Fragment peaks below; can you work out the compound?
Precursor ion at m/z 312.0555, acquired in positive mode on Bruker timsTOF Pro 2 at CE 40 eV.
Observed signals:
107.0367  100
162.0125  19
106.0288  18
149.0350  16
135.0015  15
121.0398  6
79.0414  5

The [M+H]+ assignment implies a neutral mass of 312.0555 - 1.0073 = 311.0482 Da.
Of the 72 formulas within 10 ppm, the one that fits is C14H9N5O2S (+1.7 ppm, RDBE 13).
Fragment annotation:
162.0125 C7H4N3S+, loss of C7H6N2O2
149.0350 C7H5N2O2+, loss of C7H5N3S
135.0015 C6H3N2S+, loss of C8H7N3O2
121.0398 C6H5N2O+, loss of C8H5N3OS
Pieces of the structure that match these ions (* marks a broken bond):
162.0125 *Sc1ccc2nccnc2n1
149.0350 *c1nnc(-c2ccoc2C)o1
The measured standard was 2-(2-methylfuran-3-yl)-5-{pyrido[2,3-b]pyrazin-6-ylsulfanyl}-1,3,4-oxadiazole (C14H9N5O2S), SMILES c1cc(Sc2nnc(-c3ccoc3C)o2)nc2nccnc12.
